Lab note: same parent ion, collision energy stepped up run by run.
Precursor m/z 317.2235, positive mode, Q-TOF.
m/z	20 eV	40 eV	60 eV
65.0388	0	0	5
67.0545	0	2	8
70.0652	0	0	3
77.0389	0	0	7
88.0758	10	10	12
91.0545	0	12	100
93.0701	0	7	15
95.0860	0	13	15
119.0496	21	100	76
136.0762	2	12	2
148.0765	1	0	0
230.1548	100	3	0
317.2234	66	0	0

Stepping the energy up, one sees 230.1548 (C15H20NO+) lose its lead to 91.0545 (C7H7+).
Q: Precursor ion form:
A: [M+H]+
Q: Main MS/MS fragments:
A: 230.1548 C15H20NO+; 136.0762 C8H10NO+; 119.0496 C8H7O+; 95.0860 C7H11+; 93.0701 C7H9+; 91.0545 C7H7+; 88.0758 C4H10NO+
Q: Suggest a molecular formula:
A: C19H28N2O2
Q: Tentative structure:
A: c1cc(C)ccc1C(=O)NCC1(N2CCOCC2)CCCCC1
